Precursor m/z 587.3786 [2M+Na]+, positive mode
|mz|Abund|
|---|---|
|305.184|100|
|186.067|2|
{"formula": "C15H26N2O3", "instrument": "Bruker timsTOF Pro 2", "collision_energy": "60 eV", "ccs": "253.4"}
